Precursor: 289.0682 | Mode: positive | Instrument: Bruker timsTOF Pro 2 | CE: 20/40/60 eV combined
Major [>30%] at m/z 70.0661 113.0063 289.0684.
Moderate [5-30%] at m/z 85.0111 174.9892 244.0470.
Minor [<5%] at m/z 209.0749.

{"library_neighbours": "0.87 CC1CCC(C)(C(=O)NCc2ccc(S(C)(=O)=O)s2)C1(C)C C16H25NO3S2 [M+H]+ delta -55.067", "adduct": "[M+H]+", "neutral_mass": "288.0602", "formula": "C11H16N2O3S2", "fragments": "244.0470 C10H14NO2S2+; 174.9892 C6H7O2S2+; 85.0111 C4H5S+; 70.0661 C4H8N+", "smiles": "CS(=O)(=O)c1ccc(CNC(=O)C2CCCN2)s1"}
